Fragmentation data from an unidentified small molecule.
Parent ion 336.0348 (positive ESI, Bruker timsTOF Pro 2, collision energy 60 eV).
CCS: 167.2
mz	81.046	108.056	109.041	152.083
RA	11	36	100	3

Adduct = [M+H]+
Formula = C14H14BrN3O2
Groups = amide, benzene ring, imidazole, aryl bromide
Smiles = Cn1cnc(C(=O)N2CCOc3ccc(Br)cc3C2)c1
